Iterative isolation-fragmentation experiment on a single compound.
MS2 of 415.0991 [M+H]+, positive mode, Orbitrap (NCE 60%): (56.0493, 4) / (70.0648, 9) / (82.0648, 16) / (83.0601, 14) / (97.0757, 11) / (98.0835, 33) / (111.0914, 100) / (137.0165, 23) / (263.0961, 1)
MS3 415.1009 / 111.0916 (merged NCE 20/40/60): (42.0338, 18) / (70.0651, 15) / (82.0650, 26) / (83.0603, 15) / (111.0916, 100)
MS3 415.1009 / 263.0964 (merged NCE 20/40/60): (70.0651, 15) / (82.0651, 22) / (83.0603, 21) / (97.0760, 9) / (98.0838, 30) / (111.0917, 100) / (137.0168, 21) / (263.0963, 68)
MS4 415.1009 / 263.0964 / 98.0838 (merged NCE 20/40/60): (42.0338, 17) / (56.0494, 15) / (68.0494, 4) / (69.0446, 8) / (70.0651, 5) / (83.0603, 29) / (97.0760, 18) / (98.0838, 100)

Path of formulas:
C18H19N6O2S2+, minus C12H8N4O2S2 gives C6H11N2+
C18H19N6O2S2+, minus C6H4N2OS gives C12H15N4OS+, minus C7H5N2OS gives C5H10N2+
Question: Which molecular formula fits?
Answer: C18H18N6O2S2
Question: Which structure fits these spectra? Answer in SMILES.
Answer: c1cc(-c2noc(CN3CCN(Cc4nc(-c5ccsc5)no4)CC3)n2)cs1
